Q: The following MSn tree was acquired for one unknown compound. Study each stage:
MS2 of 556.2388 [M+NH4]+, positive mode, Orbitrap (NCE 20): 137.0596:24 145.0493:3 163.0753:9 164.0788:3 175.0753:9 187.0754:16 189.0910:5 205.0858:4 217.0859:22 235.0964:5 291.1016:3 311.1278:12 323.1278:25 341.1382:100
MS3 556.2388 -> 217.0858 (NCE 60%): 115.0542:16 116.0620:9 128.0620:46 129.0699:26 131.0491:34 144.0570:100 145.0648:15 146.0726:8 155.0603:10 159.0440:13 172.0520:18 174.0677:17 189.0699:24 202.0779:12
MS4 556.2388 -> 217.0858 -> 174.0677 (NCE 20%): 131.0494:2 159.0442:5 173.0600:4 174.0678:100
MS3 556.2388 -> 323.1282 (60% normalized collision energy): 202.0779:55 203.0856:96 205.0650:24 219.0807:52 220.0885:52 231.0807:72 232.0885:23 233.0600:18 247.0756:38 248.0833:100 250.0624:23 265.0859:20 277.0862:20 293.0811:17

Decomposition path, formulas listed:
C26H38NO12+ -(C13H25NO9)-> C13H13O3+ -(C2H3O)-> C11H10O2+
C26H38NO12+ -(C6H19NO8)-> C20H19O4+
{"formula": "C26H34O12", "class": "Lignans, neolignans and related compounds / Lignan glycosides", "np_class": "Shikimates and Phenylpropanoids; Lignans; Furanoid lignans", "smiles": "COc1cc(CC2(O)COC(c3ccc(OC4OC(CO)C(O)C(O)C4O)c(OC)c3)C2CO)ccc1O", "name": "Olivil 4'-O-beta-D-glucopyranoside"}
